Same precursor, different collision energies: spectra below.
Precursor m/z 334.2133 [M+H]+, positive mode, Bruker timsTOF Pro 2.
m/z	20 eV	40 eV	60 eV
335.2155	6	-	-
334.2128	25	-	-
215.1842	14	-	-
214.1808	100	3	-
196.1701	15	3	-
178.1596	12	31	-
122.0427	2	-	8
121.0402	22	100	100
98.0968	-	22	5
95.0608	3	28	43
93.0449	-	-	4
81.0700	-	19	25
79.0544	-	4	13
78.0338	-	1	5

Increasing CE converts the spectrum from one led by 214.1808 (C12H24NO2+) to one led by 121.0402 (C6H5N2O+).
Question: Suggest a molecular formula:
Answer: C18H27N3O3
Question: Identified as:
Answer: 3,3-bis[(1-hydroxycyclopentyl)methyl]-1-(pyridin-4-yl)urea
Question: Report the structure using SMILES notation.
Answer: C1CCC(O)(CN(CC2(O)CCCC2)C(=O)Nc2ccncc2)C1
